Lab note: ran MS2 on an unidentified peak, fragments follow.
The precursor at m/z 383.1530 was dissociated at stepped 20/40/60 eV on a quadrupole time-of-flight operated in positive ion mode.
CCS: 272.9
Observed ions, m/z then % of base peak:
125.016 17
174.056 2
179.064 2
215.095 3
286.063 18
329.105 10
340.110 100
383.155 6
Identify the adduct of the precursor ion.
[M+H]+
Theoretical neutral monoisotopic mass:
382.1448
What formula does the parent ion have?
C22H24ClN2O2+
List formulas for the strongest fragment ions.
340.110 C20H19ClNO2+; 286.063 C16H13ClNO2+; 125.016 C7H6Cl+
Interpret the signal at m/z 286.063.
C16H13ClNO2+
From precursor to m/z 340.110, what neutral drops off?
C2H5N
Which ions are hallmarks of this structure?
125.016 = chlorobenzyl
Determine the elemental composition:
C22H23ClN2O2
How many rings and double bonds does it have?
12
Functional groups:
amide, lactam, benzene ring, aryl chloride
Proposed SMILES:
CN1CC(C(=O)N(Cc2ccccc2Cl)CC2CC2)c2ccccc2C1=O
Compound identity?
N-[(2-chlorophenyl)methyl]-N-(cyclopropylmethyl)-2-methyl-1-oxo-1,2,3,4-tetrahydroisoquinoline-4-carboxamide
